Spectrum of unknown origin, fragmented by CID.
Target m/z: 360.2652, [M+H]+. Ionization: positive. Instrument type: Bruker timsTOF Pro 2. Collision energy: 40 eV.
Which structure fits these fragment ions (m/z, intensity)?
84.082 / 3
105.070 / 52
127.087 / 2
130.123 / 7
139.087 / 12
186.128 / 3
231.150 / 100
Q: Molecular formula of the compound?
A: C21H33N3O2
Q: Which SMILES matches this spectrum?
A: CCOCC1CCN(C(=O)NCC2CCN(CCc3ccccc3)C2)C1
